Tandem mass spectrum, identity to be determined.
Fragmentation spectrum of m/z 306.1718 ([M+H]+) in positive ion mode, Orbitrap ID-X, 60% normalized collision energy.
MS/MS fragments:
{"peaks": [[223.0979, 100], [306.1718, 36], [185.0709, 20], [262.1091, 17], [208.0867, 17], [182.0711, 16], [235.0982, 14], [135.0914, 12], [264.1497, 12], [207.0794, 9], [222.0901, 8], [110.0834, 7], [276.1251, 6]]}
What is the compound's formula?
C18H19N5
Give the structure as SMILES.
CCN(C=Nc1cc(C)c(C#N)c2nc3ccccc3n12)CC
Any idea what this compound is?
N'-(4-cyano-3-methylpyrido[1,2-a]benzimidazol-1-yl)-N,N-diethylimidoformamide
